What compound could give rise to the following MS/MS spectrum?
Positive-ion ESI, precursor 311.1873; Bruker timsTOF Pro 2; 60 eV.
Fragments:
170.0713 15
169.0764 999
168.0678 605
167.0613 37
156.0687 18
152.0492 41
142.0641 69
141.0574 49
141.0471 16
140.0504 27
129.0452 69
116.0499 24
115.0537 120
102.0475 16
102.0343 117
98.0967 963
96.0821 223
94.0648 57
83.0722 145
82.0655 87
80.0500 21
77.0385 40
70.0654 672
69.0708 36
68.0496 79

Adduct [M+H]+ -> M = 311.1873 - 1.0073 = 310.1800 Da
Exam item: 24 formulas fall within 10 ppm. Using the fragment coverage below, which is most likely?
C18H22N4O +2.1 ppm, 100%
C8H20F2N10O +3.4 ppm, 78%
C10H26N6O3S +4.2 ppm, 89%
Fragment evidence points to C18H22N4O; deviation +2.1 ppm, 10 rings plus double bonds.
Formulas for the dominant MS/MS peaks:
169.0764 C11H9N2+, loss of C7H14N2O
168.0678 C11H8N2+, loss of C7H15N2O
98.0967 C6H12N+, loss of C12H11N3O
96.0821 C6H10N+, loss of C12H13N3O
83.0722 C5H9N+, loss of C13H14N3O
82.0655 C5H8N+, loss of C13H15N3O
70.0654 C4H8N+, loss of C14H15N3O
Annotated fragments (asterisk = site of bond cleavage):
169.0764 *c1nc2ccccc2nc1C1CC1
168.0678 *c1nc2ccccc2nc1C1CC1
98.0967 *C1CCN(C)CC1
96.0821 *C1CCN(C)CC1
What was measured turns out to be CN1CCC(NC(=O)c2nc3ccccc3nc2C2CC2)CC1, i.e. C18H22N4O.
